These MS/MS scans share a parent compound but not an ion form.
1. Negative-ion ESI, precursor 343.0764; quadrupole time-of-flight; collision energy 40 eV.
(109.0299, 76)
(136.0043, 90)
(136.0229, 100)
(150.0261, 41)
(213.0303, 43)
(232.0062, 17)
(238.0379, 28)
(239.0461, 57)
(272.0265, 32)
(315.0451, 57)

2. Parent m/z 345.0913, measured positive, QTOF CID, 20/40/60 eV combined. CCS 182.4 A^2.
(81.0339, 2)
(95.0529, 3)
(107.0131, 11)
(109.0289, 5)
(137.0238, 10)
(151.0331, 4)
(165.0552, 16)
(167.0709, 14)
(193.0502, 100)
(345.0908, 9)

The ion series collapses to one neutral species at 344.0837 from 343.0764 as [M-H]-; 344.0840 from 345.0913 as [M+H]+.
Q: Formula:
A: C17H16N2O4S
Q: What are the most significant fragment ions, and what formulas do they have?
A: from the [M-H]- precursor, 315.0451 C15H11N2O4S-, 272.0265 C13H8N2O3S-, 150.0261 C7H6N2S-, 136.0229 C7H6NS-, 109.0299 C6H5O2-
Q: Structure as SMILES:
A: COc1cc(C(=O)Nc2sc(C)c(C)c2C#N)cc2c1OCCO2
Q: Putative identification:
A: N-(3-cyano-4,5-dimethylthiophen-2-yl)-8-methoxy-2,3-dihydro-1,4-benzodioxine-6-carboxamide
